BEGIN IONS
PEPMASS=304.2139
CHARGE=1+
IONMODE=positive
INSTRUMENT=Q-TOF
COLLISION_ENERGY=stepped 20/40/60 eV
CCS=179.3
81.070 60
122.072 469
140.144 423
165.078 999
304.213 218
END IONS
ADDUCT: [M+H]+
FORMULA: C16H25N5O
SMILES: O=C(NCc1nnc2n1CCC2)N1CCC2CCCCC2C1
